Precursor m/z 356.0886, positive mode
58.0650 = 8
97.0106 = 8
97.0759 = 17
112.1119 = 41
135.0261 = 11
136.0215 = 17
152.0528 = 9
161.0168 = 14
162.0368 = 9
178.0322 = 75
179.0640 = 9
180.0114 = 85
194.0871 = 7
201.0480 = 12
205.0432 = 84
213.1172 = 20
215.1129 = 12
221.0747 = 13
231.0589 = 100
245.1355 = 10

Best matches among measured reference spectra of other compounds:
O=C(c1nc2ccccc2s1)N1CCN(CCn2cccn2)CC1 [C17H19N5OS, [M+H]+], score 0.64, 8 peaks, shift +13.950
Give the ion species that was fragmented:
[M+H-H2O]+
Determine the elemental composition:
C18H19N3O2S2
Assign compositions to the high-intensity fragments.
231.0589 C12H11N2OS+, 205.0432 C10H9N2OS+, 178.0322 C9H8NOS+, 136.0215 C7H6NS+, 97.0759 C5H9N2+
What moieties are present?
amide; alcohol; tertiary amine; benzene ring; piperazine; thiophene; thiazole
Annotation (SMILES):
s1cccc1C(O)CN1CCN(C(=O)c2nc3ccccc3s2)CC1
Instrument:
Orbitrap ID-X
Energy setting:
NCE 45%
